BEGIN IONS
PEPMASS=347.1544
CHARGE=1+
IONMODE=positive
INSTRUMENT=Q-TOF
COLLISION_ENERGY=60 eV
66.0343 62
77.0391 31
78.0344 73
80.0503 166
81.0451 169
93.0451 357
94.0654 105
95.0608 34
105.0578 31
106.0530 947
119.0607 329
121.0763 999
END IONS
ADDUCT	[M+H]+
FORMULA	C17H22N4O2S
RDBE	9
SMILES	N1(S(=O)(=O)c2cccc(NCc3nccn3C3CC3)c2)CCCC1
